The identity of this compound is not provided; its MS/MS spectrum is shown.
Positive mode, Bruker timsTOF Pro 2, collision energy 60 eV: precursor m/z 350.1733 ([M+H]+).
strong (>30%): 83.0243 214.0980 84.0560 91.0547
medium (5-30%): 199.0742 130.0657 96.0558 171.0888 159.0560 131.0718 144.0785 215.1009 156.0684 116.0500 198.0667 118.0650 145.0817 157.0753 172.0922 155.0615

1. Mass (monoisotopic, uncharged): 349.1651
2. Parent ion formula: C18H20N7O+
3. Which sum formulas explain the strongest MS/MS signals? 214.0980 C12H12N3O+; 91.0547 C7H7+; 84.0560 C3H6N3+
4. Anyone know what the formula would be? C18H19N7O
5. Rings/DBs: 13
6. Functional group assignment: nitrile; urea; benzene ring; pyrazole
7. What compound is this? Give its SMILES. Cc1ccccc1-c1cc(NC(=O)Nc2ccn(CCC#N)n2)n(C)n1
